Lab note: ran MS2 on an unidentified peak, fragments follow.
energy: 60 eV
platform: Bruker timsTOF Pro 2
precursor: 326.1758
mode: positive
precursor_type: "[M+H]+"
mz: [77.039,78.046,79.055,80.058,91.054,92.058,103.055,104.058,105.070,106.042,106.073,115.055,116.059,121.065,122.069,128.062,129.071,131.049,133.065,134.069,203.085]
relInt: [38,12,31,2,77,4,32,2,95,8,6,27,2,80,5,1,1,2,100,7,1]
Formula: C20H23NO3
Smiles: COc1cccc(CN(C)C(=O)CC2OCCc3ccccc32)c1
